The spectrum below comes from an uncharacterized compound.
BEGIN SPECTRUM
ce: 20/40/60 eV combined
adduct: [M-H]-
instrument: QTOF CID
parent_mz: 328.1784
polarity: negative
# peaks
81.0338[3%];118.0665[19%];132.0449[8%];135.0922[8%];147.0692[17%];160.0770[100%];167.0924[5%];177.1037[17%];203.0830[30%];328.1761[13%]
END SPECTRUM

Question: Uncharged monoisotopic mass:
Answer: 329.1852
Question: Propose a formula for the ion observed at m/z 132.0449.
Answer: C8H6NO-
Question: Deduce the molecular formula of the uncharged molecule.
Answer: C17H23N5O2
Question: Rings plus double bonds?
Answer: 9
Question: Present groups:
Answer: amide; urea; benzene ring; pyrazole
Question: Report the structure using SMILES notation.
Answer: CC(=O)Nc1ccc(CCNC(=O)Nc2cnn(C(C)C)c2)cc1
